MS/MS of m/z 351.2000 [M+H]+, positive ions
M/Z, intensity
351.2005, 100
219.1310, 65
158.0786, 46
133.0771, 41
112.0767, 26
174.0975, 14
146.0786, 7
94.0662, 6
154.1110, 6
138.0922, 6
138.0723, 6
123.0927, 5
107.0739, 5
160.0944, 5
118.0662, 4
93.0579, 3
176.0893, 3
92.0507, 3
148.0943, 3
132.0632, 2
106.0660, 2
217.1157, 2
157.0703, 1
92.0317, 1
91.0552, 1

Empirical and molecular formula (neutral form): C18H24F2N4O
Suggested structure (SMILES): Cc1nc2ccccc2n1CCNC(=O)C1CCN(CC(F)F)CC1
Any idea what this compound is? 1-(2,2-difluoroethyl)-N-[2-(2-methyl-1H-1,3-benzodiazol-1-yl)ethyl]piperidine-4-carboxamide
MS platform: Bruker timsTOF Pro 2
Energy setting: 20/40/60 eV combined
Collision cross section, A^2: 176.4
